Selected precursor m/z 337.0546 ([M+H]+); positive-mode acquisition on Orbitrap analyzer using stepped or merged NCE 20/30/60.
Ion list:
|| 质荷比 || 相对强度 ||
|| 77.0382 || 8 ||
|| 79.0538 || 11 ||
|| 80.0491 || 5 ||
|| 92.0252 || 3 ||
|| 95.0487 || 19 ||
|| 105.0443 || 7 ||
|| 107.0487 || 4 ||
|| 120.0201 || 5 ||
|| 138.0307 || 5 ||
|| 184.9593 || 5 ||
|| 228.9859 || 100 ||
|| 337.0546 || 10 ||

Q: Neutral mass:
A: 336.0473
Q: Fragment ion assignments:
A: 228.9859 C9H10BrO2+, 105.0443 C6H5N2+, 77.0382 C6H5+
Q: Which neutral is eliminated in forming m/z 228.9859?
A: C6H8N2
Q: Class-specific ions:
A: 107.0487 = hydroxybenzyl, 77.0382 = phenyl
Q: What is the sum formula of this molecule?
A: C15H17BrN2O2
Q: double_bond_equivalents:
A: 8
Q: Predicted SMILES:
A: COc1cc(CNCc2ccncc2)cc(Br)c1OC
